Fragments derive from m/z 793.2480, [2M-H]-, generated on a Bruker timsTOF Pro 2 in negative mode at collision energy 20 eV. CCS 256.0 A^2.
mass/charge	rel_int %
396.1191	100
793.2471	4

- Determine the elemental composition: C20H19N3O6
